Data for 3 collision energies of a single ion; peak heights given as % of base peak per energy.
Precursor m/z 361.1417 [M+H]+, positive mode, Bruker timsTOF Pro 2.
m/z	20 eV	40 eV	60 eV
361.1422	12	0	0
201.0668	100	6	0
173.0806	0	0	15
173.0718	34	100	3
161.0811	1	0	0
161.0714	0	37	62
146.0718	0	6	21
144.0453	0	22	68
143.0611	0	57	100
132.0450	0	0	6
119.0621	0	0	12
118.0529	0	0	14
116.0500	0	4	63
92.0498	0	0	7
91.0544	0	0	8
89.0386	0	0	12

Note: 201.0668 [C11H9N2O2+] is the top peak at low CE, replaced by 143.0611 [C9H7N2+] once the energy is high.
Fragments	201.0668 C11H9N2O2+, 173.0718 C10H9N2O+, 161.0714 C9H9N2O+, 146.0718 C8H8N3+, 144.0453 C9H6NO+, 143.0611 C9H7N2+, 119.0621 C7H7N2+, 118.0529 C7H6N2+
Formula	C19H16N6O2
Smiles	Cc1cccc2c(=O)n(CC(=O)Nc3ccc(-n4cncn4)cc3)cnc12
